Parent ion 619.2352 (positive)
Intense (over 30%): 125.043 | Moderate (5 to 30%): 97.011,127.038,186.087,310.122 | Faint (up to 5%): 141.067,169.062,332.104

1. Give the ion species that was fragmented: [2M+H]+
2. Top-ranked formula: C14H19N3O3S
3. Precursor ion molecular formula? C28H39N6O6S2+
4. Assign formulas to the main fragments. 310.122 C14H20N3O3S+; 186.087 C7H12N3O3+; 169.062 C7H9N2O3+; 141.067 C6H9N2O2+; 125.043 C7H9S+; 97.011 C5H5S+
5. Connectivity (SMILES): C=CCNC(=O)C(=O)NCC(=O)NC(CC)c1cccs1
6. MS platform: Bruker timsTOF Pro 2
7. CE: 20/40/60 eV combined
8. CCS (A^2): 239.8
